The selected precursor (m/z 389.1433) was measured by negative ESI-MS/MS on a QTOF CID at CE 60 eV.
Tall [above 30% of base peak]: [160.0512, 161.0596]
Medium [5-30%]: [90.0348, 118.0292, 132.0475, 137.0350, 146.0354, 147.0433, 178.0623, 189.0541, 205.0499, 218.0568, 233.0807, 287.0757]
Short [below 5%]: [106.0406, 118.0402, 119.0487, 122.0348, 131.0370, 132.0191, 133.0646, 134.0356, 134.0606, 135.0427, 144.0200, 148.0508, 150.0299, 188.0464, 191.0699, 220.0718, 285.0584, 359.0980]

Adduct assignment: [M-H]-. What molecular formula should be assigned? C19H20F2N4O3. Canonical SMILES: CCOC(=O)c1c(C)nn2c(=O)cc(CN(CC)c3ccc(F)c(F)c3)[nH]c12.
